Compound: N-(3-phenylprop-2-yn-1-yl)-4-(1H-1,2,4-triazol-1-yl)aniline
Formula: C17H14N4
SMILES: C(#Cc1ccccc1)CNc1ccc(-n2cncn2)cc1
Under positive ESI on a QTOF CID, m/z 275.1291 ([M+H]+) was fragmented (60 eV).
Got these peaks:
ABUNDANT (above 30% of base peak): m/z 89.0396 [C7H5+]; 106.0531; 115.0551 [C9H7+]; 132.0562
LESS ABUNDANT (5-30%): m/z 79.0423; 105.0454; 118.0536; 133.0641
